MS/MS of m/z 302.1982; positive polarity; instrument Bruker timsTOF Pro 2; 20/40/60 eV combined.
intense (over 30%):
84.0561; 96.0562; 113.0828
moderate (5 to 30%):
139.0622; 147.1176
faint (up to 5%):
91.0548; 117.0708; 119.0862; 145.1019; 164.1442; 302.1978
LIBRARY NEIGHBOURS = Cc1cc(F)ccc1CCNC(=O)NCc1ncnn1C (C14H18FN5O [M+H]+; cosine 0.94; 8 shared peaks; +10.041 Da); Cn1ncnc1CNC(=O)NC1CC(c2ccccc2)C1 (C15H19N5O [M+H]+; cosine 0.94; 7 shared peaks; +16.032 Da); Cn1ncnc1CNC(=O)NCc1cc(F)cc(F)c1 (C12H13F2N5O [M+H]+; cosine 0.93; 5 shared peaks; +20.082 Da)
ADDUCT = [M+H]+
NEUTRAL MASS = 301.1903
CANDIDATE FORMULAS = C16H23N5O (+2.2 ppm), C14H28N3O2P (-3.3 ppm), C10H25F2N5O3 (-5.4 ppm), C11H23F4N5 (+6.5 ppm), C15H27NO5 (+6.6 ppm); 10 CHNOPSFCl formulas within 10 ppm
FORMULA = C16H23N5O
PRECURSOR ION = C16H24N5O+
SMILES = Cc1cc(C)c(CCNC(=O)NCc2ncnn2C)c(C)c1
